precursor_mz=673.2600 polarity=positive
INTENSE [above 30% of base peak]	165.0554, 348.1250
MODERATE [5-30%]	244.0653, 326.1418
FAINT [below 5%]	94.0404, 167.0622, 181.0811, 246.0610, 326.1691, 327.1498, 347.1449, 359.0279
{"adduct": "[2M+Na]+", "formula": "C16H23NO4S", "precursor_ion": "C32H46N2NaO8S2+", "fragments": "348.1250 C16H23NNaO4S+; 244.0653 C10H14NO4S+", "smiles": "C1CCCC(N(C)C(=O)COc2ccc(S(C)(=O)=O)cc2)C1", "instrument": "Bruker timsTOF Pro 2", "collision_energy": "60 eV", "ccs": "245.4"}
